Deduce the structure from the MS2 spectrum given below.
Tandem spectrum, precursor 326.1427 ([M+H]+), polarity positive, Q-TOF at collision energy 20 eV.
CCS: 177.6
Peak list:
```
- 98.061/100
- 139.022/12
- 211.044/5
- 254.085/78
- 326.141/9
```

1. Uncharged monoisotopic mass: 325.1348
2. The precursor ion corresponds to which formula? C16H24NO4S+
3. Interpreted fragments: 254.085 C12H16NO3S+; 139.022 C7H7OS+; 98.061 C5H8NO+
4. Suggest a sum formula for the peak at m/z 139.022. C7H7OS+
5. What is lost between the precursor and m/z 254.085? C4H8O
6. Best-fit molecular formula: C16H23NO4S
7. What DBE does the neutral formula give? 6
8. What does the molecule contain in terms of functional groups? amide; benzene ring; morpholine
9. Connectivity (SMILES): Cc1ccc(S(=O)(=O)CCC(=O)N2CCOCC2(C)C)cc1
